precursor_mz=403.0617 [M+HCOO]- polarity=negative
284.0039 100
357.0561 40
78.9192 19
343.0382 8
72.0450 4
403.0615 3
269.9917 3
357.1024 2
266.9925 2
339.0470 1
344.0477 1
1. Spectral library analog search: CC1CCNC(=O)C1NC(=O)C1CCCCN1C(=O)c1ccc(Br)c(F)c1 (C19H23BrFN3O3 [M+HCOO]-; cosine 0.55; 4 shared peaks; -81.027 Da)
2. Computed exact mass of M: 358.0641
3. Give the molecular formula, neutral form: C13H19BrN4O3
4. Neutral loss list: CH2O2 (formic acid from the adduct) to 357.0561
5. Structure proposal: CNC(=O)CC1(O)CCCN(c2ncc(Br)c(OC)n2)C1
6. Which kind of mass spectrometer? Bruker timsTOF Pro 2
7. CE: 20/40/60 eV combined
8. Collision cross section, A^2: 183.1
